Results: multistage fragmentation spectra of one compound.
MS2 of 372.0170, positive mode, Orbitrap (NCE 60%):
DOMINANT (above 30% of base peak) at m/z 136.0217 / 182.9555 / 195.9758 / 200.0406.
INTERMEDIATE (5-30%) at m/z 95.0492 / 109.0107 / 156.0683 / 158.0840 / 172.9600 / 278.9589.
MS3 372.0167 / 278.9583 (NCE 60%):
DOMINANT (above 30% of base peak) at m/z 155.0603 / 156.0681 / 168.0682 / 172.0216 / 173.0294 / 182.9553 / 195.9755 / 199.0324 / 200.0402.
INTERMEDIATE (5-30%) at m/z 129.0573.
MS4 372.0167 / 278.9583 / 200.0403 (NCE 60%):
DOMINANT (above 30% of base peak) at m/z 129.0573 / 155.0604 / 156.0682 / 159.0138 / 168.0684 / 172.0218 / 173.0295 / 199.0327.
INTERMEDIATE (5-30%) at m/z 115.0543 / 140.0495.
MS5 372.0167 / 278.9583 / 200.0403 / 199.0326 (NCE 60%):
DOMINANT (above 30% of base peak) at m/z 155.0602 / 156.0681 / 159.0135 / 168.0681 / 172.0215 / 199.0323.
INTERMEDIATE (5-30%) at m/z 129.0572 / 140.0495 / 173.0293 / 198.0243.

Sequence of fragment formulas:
C17H15BrN3S+, minus C6H7N gives C11H8BrN2S+, minus Br gives C11H8N2S+, minus H gives C11H7N2S+
{"adduct": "[M+H]+", "formula": "C17H14BrN3S", "smiles": "Cc1c(C(=S)Nc2ccccc2)cnn1-c1ccc(Br)cc1"}
